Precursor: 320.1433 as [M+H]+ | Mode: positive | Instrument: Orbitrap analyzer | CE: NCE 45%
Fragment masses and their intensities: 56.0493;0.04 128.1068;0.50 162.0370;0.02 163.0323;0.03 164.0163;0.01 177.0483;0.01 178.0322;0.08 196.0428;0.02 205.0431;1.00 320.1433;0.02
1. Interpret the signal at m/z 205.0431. C10H9N2OS+
2. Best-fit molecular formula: C16H21N3O2S
3. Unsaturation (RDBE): 8
4. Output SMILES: CC1OCCN(Cc2nc3sc4c(c3c(=O)[nH]2)CCC4)C1C
5. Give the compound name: 10-[(2,3-dimethylmorpholin-4-yl)methyl]-7-thia-9,11-diazatricyclo[6.4.0.0,2,6]dodeca-1(8),2(6),9-trien-12-one
